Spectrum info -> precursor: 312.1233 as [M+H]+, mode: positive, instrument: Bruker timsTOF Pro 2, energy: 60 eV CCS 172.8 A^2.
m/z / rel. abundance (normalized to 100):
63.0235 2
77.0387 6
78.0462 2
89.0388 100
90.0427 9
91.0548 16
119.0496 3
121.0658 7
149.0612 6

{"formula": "C18H17NO4", "rdbe": "11", "name": "1-[3-(methoxymethyl)benzoyl]-2,3-dihydro-1H-indole-3-carboxylic acid", "smiles": "COCc1cccc(C(=O)N2CC(C(=O)O)c3ccccc32)c1"}
